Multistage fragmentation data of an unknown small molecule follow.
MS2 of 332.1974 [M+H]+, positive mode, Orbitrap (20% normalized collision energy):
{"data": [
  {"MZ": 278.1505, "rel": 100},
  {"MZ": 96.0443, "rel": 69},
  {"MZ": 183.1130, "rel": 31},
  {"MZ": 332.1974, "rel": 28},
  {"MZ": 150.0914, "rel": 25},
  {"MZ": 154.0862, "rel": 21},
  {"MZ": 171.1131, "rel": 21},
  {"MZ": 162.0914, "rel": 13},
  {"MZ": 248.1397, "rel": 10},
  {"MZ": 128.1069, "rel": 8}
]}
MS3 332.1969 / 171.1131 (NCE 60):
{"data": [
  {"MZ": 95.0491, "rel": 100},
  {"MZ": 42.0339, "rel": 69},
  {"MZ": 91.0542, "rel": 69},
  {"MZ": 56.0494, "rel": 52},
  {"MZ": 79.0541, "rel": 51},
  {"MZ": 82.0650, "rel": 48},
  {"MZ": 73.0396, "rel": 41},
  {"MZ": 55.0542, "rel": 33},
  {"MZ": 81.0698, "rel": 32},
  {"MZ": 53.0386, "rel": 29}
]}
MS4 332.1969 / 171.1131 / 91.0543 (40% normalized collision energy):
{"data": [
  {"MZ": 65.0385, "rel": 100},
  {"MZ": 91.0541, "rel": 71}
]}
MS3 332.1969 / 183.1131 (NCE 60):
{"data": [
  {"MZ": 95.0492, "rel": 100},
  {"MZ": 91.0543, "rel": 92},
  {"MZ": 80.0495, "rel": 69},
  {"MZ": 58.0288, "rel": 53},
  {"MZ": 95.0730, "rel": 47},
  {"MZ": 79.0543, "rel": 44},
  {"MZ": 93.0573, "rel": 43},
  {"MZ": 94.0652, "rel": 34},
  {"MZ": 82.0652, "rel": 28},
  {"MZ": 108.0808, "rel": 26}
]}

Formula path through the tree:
C18H26N3O3+, minus C10H11NO gives C8H15N2O2+, minus CH8N2O2 gives C7H7+
C18H26N3O3+, minus C9H11NO gives C9H15N2O2+
- Predicted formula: C18H25N3O3
- In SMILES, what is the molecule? O=C(NCc1ccc(OCC2CC2)nc1)N1CCC2(CCO2)CC1
- Putative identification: N-{[6-(cyclopropylmethoxy)pyridin-3-yl]methyl}-1-oxa-7-azaspiro[3.5]nonane-7-carboxamide
